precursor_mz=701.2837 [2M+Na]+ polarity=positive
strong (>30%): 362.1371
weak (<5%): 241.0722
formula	C20H21NO4
precursor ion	C40H42N2NaO8+
instrument	Bruker timsTOF Pro 2
collision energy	40 eV
ccs	266.8
